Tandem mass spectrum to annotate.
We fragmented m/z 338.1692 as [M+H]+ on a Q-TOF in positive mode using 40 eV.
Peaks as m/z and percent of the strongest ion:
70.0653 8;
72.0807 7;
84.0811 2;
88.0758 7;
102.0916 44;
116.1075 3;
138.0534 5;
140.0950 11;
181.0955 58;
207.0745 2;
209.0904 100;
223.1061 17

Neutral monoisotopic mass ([M+H]+): 338.1692 - 1.0073 = 337.1619 Da
Of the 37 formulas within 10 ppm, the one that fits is C14H22F3N3O3 (+1.8 ppm, RDBE 4).
Assigned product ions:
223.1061 C9H14F3N2O+, loss of C5H9NO2
209.0904 C8H12F3N2O+, loss of C6H11NO2
181.0955 C7H12F3N2+, loss of C7H11NO3
140.0950 C7H12N2O+, loss of C7H11F3NO2
102.0916 C5H12NO+, loss of C9H11F3N2O2
Which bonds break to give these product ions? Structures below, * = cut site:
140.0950 *CCN1CCCN(*)CC1=O
102.0916 *CCN(*)CCOC
So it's COCCN1CCCN(C2CCN(CC(F)(F)F)C2=O)CC1=O, which fits C14H22F3N3O3.
